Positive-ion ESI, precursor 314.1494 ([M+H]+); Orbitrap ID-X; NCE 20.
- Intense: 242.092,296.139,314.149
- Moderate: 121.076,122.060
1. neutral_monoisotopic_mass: 313.1426
2. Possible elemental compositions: C17H19N3O3 (-1.7 ppm), C12H28ClN3S2 (+2.6 ppm), C12H22F3N3OS (-4.6 ppm); 18 CHNOPSFCl formulas within 5 ppm
3. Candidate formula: C17H19N3O3
4. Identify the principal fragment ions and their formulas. 296.139 C17H18N3O2+; 242.092 C13H12N3O2+; 122.060 C7H8NO+; 121.076 C7H9N2+
5. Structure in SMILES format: O=C(NCC(O)c1ccccn1)c1ccnc(OCC2CC2)c1
